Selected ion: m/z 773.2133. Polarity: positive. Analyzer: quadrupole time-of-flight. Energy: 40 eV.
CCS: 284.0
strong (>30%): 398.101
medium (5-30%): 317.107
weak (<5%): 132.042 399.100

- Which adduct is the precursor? [2M+Na]+
- Formula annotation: C17H20F3NO3S
- Groups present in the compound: amide, sulfone, benzene ring, piperidine, aryl fluoride
- What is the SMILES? O=C(c1cccc(C(F)F)c1F)N1CCC2(CC1)CCS(=O)(=O)CC2
